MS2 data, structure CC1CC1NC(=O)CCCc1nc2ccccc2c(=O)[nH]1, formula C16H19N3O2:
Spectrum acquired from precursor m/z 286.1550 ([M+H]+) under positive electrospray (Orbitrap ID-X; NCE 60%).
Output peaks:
dominant [above 30% of base peak] at m/z 187.0867 [C11H11N2O+].
intermediate [5-30%] at m/z 173.0711 [C10H9N2O+]	55.0176 [C3H3O+]	72.0805 [C4H10N+]	55.0540 [C4H7+]	161.0708 [C9H9N2O+]	120.0442.
minor [below 5%] at m/z 170.0602 [C11H8NO+].
